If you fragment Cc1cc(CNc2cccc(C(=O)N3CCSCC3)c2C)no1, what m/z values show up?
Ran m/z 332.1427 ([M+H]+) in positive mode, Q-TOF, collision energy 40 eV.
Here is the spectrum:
229.098:81.4; 201.103:49.8; 186.079:17.6; 183.092:29.7; 173.108:24.9
158.084:100.0; 157.077:41.7; 118.066:28.7
CCS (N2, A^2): 179.2
